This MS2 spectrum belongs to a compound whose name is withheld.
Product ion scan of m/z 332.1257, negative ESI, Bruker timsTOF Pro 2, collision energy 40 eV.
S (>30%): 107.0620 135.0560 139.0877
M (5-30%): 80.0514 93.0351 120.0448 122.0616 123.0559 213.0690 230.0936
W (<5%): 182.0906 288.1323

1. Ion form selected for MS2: [M-H]-
2. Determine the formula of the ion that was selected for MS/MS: C16H18N3O5-
3. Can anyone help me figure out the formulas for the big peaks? 230.0936 C12H12N3O2-; 213.0690 C12H9N2O2-; 139.0877 C7H11N2O-; 135.0560 C7H7N2O-; 122.0616 C7H8NO-; 107.0620 C6H7N2-; 93.0351 C6H5O-; 80.0514 C5H6N-
4. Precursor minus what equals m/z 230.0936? C4H6O3
5. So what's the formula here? C16H19N3O5
6. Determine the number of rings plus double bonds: 9
7. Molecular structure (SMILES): COCCn1ncc(C(=O)N2CCc3occc3C2C(=O)O)c1C
